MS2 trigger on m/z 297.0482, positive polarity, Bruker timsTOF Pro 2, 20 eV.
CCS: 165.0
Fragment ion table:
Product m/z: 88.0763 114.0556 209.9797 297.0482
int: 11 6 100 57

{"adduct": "[M+H]+", "neutral_mass": "296.0402", "candidate_formulas": "C10H12Cl2F2N4 (+0.7 ppm), C11H12N4O2S2 (+2.6 ppm), C9H11F6O2P (+2.8 ppm); 70 CHNOPSFCl formulas within 10 ppm", "formula": "C11H12N4O2S2", "fragments": "209.9797 C7H4N3OS2+, 114.0556 C5H8NO2+, 88.0763 C4H10NO+", "neutral_losses": "C4H9NO (morpholine) to 209.9797", "rdbe": "8", "smiles": "O=C(Nc1nnc(-c2ccsc2)s1)N1CCOCC1", "name": "N-[5-(thiophen-3-yl)-1,3,4-thiadiazol-2-yl]morpholine-4-carboxamide"}
